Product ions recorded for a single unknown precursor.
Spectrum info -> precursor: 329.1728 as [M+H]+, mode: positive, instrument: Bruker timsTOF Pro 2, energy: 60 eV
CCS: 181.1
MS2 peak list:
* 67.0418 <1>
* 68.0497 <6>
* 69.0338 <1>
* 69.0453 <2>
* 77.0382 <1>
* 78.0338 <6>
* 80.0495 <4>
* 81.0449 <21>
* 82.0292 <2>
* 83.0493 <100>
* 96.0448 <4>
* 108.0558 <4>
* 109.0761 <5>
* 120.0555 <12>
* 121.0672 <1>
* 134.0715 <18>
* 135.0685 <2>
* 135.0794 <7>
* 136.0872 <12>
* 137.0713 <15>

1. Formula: C16H20N6O2
2. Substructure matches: pyrazole
3. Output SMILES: CCc1nn(C)cc1-c1nnc(C2OCCC2Cn2cccn2)o1
